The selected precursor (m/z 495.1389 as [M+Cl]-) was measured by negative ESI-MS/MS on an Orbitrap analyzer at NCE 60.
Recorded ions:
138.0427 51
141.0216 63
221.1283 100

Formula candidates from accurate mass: C23H29ClN4O2S (-1.0 ppm), C21H23ClF2N8 (-1.6 ppm), C20H26F6O5 (+2.3 ppm); 130 CHNOPSFCl formulas within 5 ppm
Which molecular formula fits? C23H29ClN4O2S
Connectivity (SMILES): Cc1ncc(Cl)cc1NCc1ccc(C(=O)NC(CC2CCCC2)C(=O)NC2CC2)s1
